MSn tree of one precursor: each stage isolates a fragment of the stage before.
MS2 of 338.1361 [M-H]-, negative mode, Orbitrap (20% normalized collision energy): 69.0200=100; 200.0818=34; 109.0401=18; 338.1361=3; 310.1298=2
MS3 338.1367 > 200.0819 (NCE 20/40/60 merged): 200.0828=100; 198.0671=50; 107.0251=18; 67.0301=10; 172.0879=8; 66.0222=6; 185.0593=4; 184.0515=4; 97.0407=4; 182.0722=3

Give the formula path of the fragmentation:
C16H16N7O2- -(C5H6N4O)-> C11H10N3O-
Candidate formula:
C16H17N7O2
SMILES:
c1(C(=O)c2cccc(NC(=O)CCCn3cnnn3)c2)nccn1C
